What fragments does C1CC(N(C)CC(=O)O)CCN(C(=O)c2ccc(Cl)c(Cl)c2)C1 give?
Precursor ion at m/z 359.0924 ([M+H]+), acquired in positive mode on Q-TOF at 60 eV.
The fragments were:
74.015 2 C6H2+
79.054 2 C6H7+
108.984 13 C6H2Cl+
144.961 93 C6H3Cl2+
172.956 100 C7H3Cl2O+
CCS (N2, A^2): 182.5
